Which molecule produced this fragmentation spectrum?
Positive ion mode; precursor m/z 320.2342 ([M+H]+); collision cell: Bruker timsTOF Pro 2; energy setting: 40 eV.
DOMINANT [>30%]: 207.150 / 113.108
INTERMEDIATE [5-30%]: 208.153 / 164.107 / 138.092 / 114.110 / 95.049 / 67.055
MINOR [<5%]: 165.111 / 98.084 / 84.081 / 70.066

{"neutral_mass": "319.2260", "precursor_ion": "C18H30N3O2+", "fragments": "207.150 C12H19N2O+, 164.107 C10H14NO+, 138.092 C8H12NO+, 113.108 C6H13N2+, 95.049 C6H7O+, 70.066 C4H8N+, 67.055 C5H7+", "diagnostic_ions": "84.081 = tetrahydropyridinium (piperidine type)", "formula": "C18H29N3O2", "rdbe": "6", "groups": "amide, tertiary amine, piperidine, piperazine", "smiles": "CC(C(=O)N1CCCCC1)N1CCN(C(=O)C2CC=CC2)CC1"}
